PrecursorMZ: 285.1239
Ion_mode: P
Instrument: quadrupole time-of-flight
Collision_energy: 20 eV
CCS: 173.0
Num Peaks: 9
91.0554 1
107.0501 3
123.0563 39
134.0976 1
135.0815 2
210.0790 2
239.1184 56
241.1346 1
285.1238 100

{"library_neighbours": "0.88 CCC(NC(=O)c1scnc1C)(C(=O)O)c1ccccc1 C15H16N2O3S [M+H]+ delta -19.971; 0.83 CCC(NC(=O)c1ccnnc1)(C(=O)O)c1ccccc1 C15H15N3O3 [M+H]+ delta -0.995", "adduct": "[M+H]+", "formula": "C16H16N2O3", "fragments": "239.1184 C15H15N2O+, 123.0563 C6H7N2O+", "groups": "carboxylic acid; amide; benzene ring; pyridine", "smiles": "CCC(NC(=O)c1cccnc1)(C(=O)O)c1ccccc1"}
